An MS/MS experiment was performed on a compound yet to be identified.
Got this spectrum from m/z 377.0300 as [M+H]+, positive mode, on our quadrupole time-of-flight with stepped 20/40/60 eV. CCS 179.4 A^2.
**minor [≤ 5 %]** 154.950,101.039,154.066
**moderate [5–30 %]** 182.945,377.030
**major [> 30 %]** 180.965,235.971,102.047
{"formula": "C17H14BrFN2O2", "smiles": "c1cc(F)c(NCc2ncc(-c3ccccc3Br)o2)cc1OC"}
